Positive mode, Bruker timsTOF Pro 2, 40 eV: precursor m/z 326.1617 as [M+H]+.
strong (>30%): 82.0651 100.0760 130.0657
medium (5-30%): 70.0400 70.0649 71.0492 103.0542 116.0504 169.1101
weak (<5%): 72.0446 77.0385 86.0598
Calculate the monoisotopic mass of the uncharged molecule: 325.1539. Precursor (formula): C17H20N5O2+. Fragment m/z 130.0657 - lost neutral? C8H12N4O2. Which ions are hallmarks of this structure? 77.0385 = phenyl, 70.0649 = pyrrolinium (proline/pyrrolidine immonium). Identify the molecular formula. C17H19N5O2. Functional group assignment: amide; alcohol; nitrile; benzene ring; pyrrolidine. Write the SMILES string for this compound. N#Cc1ccc(CCC(=O)N2CCC(O)(Cn3ccnn3)C2)cc1.
